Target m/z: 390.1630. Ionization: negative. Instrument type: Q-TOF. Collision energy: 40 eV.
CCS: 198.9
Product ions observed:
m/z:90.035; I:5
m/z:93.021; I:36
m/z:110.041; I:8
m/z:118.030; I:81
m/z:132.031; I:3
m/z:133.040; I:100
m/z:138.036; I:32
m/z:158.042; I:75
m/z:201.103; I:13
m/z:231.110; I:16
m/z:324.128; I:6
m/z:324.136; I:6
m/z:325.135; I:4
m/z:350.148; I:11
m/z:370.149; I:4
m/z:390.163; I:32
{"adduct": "[M-H]-", "formula": "C20H23F2N3O3", "smiles": "c1cccc(NC(=O)c2ccnc(OCC(F)F)c2)c1N1CCC(CO)CC1"}
